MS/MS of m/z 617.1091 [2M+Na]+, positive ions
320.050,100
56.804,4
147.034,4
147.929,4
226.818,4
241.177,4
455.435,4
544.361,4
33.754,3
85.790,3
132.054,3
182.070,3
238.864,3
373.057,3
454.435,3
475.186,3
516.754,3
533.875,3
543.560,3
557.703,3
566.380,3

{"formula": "C12H15N3O2S2", "smiles": "Cc1cc(S(=O)(=O)Nc2nc(C)cc(C)n2)sc1C", "name": "N-(4,6-dimethylpyrimidin-2-yl)-4,5-dimethylthiophene-2-sulfonamide", "instrument": "Bruker timsTOF Pro 2", "collision_energy": "20/40/60 eV combined", "ccs": "239.6"}
